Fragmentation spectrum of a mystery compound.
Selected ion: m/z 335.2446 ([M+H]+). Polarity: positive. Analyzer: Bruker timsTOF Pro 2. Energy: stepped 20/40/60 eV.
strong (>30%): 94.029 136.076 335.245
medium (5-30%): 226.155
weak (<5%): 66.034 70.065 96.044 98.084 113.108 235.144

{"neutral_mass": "334.2369", "fragments": "226.155 C11H20N3O2+; 136.076 C8H10NO+; 113.108 C6H13N2+; 94.029 C5H4NO+; 66.034 C4H4N+", "formula": "C18H30N4O2", "rdbe": "6", "name": "2-[(4-methylpiperazin-1-yl)methyl]-4-[1-(propan-2-yl)-1H-pyrrole-2-carbonyl]morpholine", "smiles": "C(C1CN(C(=O)c2cccn2C(C)C)CCO1)N1CCN(C)CC1"}
